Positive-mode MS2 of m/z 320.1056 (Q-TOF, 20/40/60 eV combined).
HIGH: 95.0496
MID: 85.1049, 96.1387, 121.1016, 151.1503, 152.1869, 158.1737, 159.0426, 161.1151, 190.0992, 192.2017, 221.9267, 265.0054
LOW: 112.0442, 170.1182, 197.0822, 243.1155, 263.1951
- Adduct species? [M+H]+
- what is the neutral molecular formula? C17H18ClNO3
- Name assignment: 2-(2-chlorophenoxy)-N-cyclopropyl-N-[(5-methylfuran-2-yl)methyl]acetamide
- Identify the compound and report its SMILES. c1(OCC(=O)N(Cc2ccc(C)o2)C2CC2)ccccc1Cl
